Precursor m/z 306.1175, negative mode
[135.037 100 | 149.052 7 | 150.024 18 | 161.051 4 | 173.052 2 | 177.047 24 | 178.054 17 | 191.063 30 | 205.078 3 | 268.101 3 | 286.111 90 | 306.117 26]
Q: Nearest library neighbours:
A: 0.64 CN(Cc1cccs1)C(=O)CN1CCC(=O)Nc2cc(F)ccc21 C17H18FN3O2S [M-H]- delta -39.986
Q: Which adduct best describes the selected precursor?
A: [M-H]-
Q: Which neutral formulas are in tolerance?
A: C14H15F2N5O (+1.0 ppm), C14H23F2NS2 (+2.5 ppm), C11H16F3N5O2 (-2.7 ppm), C17H14FN5 (+4.7 ppm), C8H17F4N5O3 (-6.4 ppm); 32 CHNOPSFCl formulas within 10 ppm
Q: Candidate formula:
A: C14H15F2N5O
Q: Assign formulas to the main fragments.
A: 286.111 C14H13FN5O-, 191.063 C10H8FN2O-, 177.047 C9H6FN2O-, 149.052 C8H6FN2-, 135.037 C7H4FN2-
Q: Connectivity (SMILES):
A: O=C1CCN(Cc2ncnn2CCF)c2ccc(F)cc2N1
Q: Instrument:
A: Bruker timsTOF Pro 2
Q: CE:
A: stepped 20/40/60 eV
Q: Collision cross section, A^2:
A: 162.9
